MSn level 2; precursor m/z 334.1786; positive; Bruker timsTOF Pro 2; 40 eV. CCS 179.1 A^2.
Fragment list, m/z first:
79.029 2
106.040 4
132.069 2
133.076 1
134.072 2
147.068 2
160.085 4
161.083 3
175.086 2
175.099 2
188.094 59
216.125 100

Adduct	[M+H]+
Formula	C18H19N7
Fragments	216.125 C11H14N5+, 188.094 C9H10N5+, 106.040 C5H4N3+
Smiles	Cc1ccn(-c2ccc(NCCCn3cnc4ccccc43)nn2)n1
